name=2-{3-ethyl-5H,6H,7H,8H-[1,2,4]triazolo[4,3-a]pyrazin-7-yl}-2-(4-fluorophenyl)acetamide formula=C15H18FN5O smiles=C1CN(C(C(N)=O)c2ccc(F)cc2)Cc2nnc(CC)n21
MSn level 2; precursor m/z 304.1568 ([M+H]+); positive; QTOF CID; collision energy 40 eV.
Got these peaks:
124.057 100 C7H7FN+
153.114 46
125.095 28
152.106 26
151.098 25
124.088 18
110.072 14
97.045 12 C6H6F+
137.083 10
122.053 7 C8H7F+
152.051 5 C8H7FNO+
148.056 4 C9H7FN+
